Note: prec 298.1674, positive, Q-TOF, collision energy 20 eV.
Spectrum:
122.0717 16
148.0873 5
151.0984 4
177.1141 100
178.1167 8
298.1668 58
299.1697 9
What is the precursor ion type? [M+H]+. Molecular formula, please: C16H19N5O. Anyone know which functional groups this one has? amide, tertiary amine, benzene ring, piperazine, pyrimidine. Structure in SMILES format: O=C(CN1CCN(c2ncccn2)CC1)Nc1ccccc1.
